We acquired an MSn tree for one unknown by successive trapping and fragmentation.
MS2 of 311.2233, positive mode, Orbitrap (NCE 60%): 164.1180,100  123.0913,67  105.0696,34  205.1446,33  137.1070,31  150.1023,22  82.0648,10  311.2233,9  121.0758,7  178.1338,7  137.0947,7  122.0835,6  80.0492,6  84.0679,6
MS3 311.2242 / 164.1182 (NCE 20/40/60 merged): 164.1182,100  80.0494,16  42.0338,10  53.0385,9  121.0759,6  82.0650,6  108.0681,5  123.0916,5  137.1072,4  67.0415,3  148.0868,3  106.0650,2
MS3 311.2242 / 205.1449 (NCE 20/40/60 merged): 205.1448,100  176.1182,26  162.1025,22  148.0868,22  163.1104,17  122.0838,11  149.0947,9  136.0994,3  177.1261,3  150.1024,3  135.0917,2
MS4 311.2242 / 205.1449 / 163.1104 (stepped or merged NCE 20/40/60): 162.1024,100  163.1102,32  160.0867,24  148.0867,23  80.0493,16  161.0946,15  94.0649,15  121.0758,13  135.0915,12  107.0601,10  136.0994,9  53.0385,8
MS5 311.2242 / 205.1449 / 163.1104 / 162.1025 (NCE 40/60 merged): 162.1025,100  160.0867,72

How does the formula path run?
C19H27N4+, minus C10H13N gives C9H14N3+
C19H27N4+, minus C8H10 gives C11H17N4+, minus C2H4N gives C9H13N3+, minus H gives C9H12N3+
ADDUCT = [M+H]+
FORMULA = C19H26N4
SMILES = Cc1nc(C)c(C)c(N2CCN(CCc3ccccc3)CC2)n1
